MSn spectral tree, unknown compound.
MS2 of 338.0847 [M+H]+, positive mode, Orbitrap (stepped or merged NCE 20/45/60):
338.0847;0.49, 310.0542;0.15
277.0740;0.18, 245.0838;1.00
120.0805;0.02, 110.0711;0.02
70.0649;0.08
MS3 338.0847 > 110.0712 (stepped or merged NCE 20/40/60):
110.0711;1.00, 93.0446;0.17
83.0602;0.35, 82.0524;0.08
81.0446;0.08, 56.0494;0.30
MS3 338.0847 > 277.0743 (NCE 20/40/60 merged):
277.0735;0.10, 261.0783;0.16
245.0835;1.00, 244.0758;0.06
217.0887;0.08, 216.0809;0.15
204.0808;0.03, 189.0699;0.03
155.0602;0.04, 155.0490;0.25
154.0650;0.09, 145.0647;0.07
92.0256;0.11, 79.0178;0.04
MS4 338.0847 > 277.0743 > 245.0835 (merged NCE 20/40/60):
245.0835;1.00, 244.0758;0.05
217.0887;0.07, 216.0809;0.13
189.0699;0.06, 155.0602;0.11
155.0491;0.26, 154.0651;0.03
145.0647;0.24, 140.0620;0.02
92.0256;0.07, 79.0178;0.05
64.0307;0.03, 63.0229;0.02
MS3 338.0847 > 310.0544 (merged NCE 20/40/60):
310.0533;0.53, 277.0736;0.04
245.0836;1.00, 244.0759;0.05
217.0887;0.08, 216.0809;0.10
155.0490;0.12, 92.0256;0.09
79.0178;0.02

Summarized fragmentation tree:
C19H16NO3S+ -(C2H4)-> C17H12NO3S+
{"formula": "C19H15NO3S", "name": "Ezutromid", "smiles": "CCS(=O)(=O)c1ccc2oc(-c3ccc4ccccc4c3)nc2c1"}
